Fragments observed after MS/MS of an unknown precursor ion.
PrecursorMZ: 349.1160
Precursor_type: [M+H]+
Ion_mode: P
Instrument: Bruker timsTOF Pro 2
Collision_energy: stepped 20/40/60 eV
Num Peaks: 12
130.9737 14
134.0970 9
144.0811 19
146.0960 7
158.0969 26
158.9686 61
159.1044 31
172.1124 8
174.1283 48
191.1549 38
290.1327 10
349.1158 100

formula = C16H20N4OS2
smiles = CN(C)c1cccc(C2CCCN2C(=O)CSc2nncs2)c1
